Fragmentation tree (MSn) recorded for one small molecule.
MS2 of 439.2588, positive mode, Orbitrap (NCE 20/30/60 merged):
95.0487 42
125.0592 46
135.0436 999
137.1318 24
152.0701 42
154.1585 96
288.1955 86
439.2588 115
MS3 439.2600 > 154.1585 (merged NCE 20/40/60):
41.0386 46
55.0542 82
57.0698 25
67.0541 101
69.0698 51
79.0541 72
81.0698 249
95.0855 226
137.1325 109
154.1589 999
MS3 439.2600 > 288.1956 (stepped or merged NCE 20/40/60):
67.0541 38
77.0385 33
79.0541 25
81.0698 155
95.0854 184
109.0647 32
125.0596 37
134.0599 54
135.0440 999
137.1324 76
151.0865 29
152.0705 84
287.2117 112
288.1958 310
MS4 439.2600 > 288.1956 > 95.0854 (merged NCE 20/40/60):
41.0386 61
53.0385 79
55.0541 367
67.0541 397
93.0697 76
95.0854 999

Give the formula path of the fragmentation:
C26H35N2O4+ -(C16H15NO4)-> C10H20N+
C26H35N2O4+ -(C8H9NO2)-> C18H26NO2+ -(C11H15NO2)-> C7H11+
adduct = [M+H]+
formula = C26H34N2O4
smiles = COc1ccc(C(=O)NCC2(C)CC(NC(=O)c3ccc(OC)cc3)CC(C)(C)C2)cc1
